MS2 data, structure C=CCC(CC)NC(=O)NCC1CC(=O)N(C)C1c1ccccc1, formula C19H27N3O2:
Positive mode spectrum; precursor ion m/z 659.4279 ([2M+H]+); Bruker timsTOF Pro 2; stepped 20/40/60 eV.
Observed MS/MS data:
(91.0548, 6) | (174.0913, 16) | (176.1080, 40) | (205.1344, 82) | (231.1129, 6) |
(330.2186, 100)
Collision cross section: 265.6
